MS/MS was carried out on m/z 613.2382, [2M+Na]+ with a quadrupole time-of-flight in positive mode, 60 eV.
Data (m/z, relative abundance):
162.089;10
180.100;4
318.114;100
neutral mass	295.1242
formula	C15H21NO3S
smiles	Cc1ccc(CC(=O)N2CCCCC2CCC(=O)O)s1
